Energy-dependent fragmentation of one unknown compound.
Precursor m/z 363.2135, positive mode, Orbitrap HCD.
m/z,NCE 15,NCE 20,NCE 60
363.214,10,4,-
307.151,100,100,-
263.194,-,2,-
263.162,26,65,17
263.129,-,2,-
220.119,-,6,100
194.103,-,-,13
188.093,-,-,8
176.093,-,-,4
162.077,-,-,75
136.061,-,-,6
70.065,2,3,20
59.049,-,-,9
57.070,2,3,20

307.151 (C13H19N6O3+) rules the low-energy spectrum, and 220.119 (C10H14N5O+) rules the high-energy one.
1. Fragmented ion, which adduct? [M+H]+
2. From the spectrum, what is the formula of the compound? C17H26N6O3
3. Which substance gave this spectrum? tert-butyl 4-[9-(2-methoxyethyl)-9H-purin-6-yl]piperazine-1-carboxylate
4. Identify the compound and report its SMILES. COCCn1cnc2c(N3CCN(C(=O)OC(C)(C)C)CC3)ncnc21
